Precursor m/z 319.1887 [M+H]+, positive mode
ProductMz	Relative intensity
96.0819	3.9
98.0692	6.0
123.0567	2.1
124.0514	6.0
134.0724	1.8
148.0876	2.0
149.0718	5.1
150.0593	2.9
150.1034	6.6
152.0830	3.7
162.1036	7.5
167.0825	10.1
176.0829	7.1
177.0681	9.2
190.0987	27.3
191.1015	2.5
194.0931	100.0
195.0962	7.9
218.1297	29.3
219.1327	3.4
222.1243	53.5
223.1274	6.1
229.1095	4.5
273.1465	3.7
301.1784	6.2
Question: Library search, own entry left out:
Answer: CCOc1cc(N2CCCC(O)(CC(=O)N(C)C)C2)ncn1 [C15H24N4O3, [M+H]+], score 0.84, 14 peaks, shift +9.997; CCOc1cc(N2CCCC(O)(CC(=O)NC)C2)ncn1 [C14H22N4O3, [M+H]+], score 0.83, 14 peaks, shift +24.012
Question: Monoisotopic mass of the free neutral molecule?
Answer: 318.1804
Question: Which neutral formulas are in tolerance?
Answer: C15H22N6O2 (+3.1 ppm), C17H28F2OS (-4.6 ppm), C10H22F4N6O (+7.2 ppm); 24 CHNOPSFCl formulas within 10 ppm
Question: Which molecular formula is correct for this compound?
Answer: C15H22N6O2
Question: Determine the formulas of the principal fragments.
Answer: 222.1243 C11H16N3O2+, 218.1297 C12H16N3O+, 194.0931 C9H12N3O2+, 190.0987 C10H12N3O+, 162.1036 C9H12N3+
Question: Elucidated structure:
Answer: CCOc1cc(N2CCCC(O)(Cc3nncn3C)C2)ncn1
Question: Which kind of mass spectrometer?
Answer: Bruker timsTOF Pro 2
Question: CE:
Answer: 40 eV
